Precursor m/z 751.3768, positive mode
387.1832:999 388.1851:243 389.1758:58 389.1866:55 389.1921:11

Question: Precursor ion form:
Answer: [2M+Na]+
Question: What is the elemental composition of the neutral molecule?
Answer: C18H28N4O2S
Question: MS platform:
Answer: Bruker timsTOF Pro 2
Question: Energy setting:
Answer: 20 eV
Question: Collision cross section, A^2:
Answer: 268.0
